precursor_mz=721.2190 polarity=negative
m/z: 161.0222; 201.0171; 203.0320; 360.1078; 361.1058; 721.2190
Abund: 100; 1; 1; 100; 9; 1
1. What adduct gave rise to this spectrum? [2M-H]-
2. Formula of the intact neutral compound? C16H18F3NO5
3. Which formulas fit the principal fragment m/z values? 161.0222 C7H4F3O-
4. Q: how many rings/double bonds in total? 7
5. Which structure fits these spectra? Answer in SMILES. O=C(O)CN(C(=O)COc1cccc(C(F)(F)F)c1)C1CCOCC1
6. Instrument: Bruker timsTOF Pro 2
7. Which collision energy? stepped 20/40/60 eV
8. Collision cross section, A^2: 261.4
